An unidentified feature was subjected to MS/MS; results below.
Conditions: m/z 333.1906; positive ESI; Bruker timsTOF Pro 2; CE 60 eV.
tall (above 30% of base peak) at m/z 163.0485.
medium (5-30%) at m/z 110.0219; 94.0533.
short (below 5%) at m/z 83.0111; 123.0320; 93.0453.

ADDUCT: [M+H]+
FORMULA: C15H23F3N4O
SMILES: CC(C)CC1C(=O)NCCCN1Cc1ccn(CC(F)(F)F)n1
